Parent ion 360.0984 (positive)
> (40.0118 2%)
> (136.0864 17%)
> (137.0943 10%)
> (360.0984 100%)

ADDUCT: [M+H]+
NEUTRAL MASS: 359.0915
FORMULA: C15H16F3N3O2S
FRAGMENTS: 137.0943 C7H11N3+; 136.0864 C7H10N3+
RDBE: 8
SMILES: O=S(=O)(Nc1cnn2c1CCCC2)c1ccc(CC(F)(F)F)cc1
INSTRUMENT: Orbitrap ID-X
COLLISION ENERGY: NCE 20
